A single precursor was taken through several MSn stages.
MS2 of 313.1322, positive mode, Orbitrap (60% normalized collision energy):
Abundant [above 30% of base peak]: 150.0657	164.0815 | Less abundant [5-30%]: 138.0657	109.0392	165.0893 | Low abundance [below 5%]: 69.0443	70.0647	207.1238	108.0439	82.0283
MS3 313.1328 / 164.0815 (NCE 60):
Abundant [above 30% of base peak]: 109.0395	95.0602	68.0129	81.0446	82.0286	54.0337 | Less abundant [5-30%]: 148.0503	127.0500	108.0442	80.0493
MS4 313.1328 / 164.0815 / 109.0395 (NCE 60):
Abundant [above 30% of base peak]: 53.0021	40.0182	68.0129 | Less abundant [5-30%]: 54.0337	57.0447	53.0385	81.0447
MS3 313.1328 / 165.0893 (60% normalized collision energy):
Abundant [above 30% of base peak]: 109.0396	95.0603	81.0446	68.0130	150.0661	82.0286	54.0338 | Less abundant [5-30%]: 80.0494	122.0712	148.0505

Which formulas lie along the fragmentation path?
C13H21N4O3S+, minus C5H11NO2S gives C8H10N3O+, minus C3H5N gives C5H5N2O+
C13H21N4O3S+, minus C5H10NO2S gives C8H11N3O+
ADDUCT: [M+H]+
FORMULA: C13H20N4O3S
SMILES: COc1ccnc(N2CC(CN(C)S(=O)(=O)C3CC3)C2)n1
